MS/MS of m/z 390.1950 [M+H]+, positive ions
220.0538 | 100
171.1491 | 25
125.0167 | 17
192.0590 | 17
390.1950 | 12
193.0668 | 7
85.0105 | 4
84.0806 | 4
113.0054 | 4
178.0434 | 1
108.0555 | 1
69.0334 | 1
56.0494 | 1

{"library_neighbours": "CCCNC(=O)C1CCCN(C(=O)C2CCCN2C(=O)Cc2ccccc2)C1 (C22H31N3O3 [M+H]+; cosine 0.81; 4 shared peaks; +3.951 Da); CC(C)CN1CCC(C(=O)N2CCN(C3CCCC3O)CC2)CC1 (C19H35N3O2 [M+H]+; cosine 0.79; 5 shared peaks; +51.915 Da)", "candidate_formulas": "C12H30ClFN7O2P (+1.6 ppm), C19H27N5O2S (-2.1 ppm), C14H30F3N5S2 (-4.5 ppm); 37 CHNOPSFCl formulas within 5 ppm", "formula": "C19H27N5O2S", "smiles": "Cc1nc(-c2ccn(C)n2)sc1CC(=O)N1CCC(N2CCOCC2)CC1", "instrument": "Orbitrap ID-X", "collision_energy": "NCE 20/30/60 merged"}
